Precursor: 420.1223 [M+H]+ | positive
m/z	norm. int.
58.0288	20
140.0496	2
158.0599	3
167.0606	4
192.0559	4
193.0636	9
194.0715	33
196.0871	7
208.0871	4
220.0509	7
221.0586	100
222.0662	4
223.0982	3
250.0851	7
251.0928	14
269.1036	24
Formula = C22H18ClN5O2
Fragments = 251.0928 C14H11N4O+, 222.0662 C13H8N3O+, 220.0509 C13H6N3O+, 208.0871 C13H10N3+, 196.0871 C12H10N3+, 194.0715 C12H8N3+, 192.0559 C12H6N3+, 58.0288 C2H4NO+
Groups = amide; benzene ring; imidazole; aryl chloride
Smiles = O=C(NC)c1ccc(-c2cnc3cnc(C(=O)N(C)c4ccc(Cl)cc4)cn23)cc1
Instrument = Orbitrap ID-X
Collision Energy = NCE 60%
